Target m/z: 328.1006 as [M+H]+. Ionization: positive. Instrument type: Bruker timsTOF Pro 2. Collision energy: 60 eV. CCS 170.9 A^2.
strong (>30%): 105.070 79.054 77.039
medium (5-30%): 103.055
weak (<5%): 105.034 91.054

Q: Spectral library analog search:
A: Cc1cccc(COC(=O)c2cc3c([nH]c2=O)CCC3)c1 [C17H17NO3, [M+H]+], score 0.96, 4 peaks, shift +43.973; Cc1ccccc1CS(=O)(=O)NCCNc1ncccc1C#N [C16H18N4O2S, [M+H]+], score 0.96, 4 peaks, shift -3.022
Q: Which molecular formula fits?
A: C18H17NO3S
Q: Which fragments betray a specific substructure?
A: 77.039 = phenyl
Q: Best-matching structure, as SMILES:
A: Cc1ccc(CS(=O)(=O)Cc2cc(-c3ccccc3)on2)cc1
